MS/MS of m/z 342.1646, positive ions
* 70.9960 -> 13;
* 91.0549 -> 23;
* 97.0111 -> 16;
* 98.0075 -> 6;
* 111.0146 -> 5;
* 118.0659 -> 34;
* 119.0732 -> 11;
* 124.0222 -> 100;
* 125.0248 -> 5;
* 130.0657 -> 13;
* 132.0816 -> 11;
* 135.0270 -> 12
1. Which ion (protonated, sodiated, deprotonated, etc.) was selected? [M+H]+
2. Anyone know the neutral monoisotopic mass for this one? 341.1562
3. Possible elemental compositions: C15H26ClF2NO3 (+1.2 ppm), C19H23N3OS (+3.3 ppm), C21H21F2NO (-5.3 ppm), C13H28NO7P (-8.8 ppm); 44 CHNOPSFCl formulas within 10 ppm
4. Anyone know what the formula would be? C19H23N3OS
5. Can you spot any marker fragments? 91.0549 = benzyl/tropylium
6. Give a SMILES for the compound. CNC(=O)C1Cc2ccccc2CN1Cc1cnc(C2CCC2)s1
7. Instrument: Bruker timsTOF Pro 2
8. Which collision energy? 60 eV
9. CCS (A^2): 184.3
